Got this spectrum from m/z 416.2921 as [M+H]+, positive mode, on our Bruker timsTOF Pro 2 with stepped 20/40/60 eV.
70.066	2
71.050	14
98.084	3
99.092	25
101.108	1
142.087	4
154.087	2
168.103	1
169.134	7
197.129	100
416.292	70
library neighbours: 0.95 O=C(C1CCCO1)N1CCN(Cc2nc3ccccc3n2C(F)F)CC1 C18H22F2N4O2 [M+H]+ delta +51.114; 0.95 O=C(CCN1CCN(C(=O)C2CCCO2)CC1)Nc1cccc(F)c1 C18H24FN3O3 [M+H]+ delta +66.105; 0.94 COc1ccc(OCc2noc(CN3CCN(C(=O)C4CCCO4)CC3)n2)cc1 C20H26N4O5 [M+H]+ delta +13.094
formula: C24H37N3O3
smiles: CC(C)c1cccc(C(C)C)c1NC(=O)CCN1CCN(C(=O)C2CCCO2)CC1
